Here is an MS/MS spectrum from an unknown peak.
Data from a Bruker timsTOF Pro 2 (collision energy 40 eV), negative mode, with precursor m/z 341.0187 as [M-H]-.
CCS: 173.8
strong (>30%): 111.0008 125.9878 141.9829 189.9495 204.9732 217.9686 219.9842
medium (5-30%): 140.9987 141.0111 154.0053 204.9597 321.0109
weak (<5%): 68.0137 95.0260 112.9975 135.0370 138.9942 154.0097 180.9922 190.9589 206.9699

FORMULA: C11H13ClF2N2O4S
SMILES: COc1ccc(S(=O)(=O)NCC(=O)NCC(F)F)cc1Cl
